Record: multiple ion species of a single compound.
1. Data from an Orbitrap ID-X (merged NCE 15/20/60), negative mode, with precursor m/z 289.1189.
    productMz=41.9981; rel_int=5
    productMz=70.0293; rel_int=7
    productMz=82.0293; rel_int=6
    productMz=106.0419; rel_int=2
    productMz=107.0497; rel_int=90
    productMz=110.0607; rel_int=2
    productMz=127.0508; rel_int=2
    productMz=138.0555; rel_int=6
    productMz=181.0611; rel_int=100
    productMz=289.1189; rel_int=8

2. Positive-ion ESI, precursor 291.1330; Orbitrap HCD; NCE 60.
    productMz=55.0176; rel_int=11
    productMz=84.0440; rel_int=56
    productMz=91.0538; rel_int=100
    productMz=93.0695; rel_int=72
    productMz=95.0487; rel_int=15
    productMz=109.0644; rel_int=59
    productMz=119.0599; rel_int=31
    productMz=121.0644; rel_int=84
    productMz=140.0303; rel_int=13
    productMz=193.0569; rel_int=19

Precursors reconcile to 290.1262 from 289.1189 as [M-H]-, 290.1257 from 291.1330 as [M+H]+.
Formula: C15H18N2O4
Fragments: from the [M+H]+ precursor, 121.0644 C8H9O+; 109.0644 C7H9O+; 93.0695 C7H9+; 91.0538 C7H7+; 84.0440 C4H6NO+
Smiles: c1cc(OCCC(=O)NC2CCC(=O)NC2=O)ccc1C
